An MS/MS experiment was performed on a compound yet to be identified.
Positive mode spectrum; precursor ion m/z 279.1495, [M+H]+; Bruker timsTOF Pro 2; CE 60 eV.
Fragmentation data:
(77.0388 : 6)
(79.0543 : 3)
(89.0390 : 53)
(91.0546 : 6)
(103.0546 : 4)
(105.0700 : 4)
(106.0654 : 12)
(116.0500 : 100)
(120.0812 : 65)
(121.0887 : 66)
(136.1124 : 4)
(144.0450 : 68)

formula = C18H18N2O
smiles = Cc1cc(C)cc(N(C)C(=O)c2c[nH]c3ccccc23)c1
